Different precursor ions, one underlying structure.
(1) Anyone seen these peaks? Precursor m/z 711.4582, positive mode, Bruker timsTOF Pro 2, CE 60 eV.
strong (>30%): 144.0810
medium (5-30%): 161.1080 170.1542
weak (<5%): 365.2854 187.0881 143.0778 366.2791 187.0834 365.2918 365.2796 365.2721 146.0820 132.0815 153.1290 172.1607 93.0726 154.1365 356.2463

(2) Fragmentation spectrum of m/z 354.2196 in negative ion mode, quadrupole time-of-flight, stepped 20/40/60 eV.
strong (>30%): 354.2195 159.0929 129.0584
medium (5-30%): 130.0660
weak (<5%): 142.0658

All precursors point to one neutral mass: 355.2255 from 711.4582 as [2M+H]+; 355.2269 from 354.2196 as [M-H]-.
Q: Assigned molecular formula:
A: C21H29N3O2
Q: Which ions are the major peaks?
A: from the [2M+H]+ precursor, 187.0881 C11H11N2O+; 170.1542 C10H20NO+; 161.1080 C10H13N2+; 144.0810 C10H10N+
Q: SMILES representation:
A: O=C(NCCc1cccc2[nH]ccc12)NC1CCC2(CCOCC2)CC1
Q: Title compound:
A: 3-[2-(1H-indol-4-yl)ethyl]-1-{3-oxaspiro[5.5]undecan-9-yl}urea
